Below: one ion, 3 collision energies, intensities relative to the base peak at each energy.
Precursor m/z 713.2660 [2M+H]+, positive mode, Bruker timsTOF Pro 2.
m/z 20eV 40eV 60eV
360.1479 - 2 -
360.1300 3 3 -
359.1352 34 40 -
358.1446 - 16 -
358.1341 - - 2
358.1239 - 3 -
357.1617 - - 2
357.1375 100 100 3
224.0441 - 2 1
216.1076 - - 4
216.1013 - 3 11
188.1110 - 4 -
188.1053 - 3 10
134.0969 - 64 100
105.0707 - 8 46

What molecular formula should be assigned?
C20H21ClN2O2
Best-matching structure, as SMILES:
Cc1c(Cl)cccc1NC(=O)C1CC(=O)N(CCc2ccccc2)C1
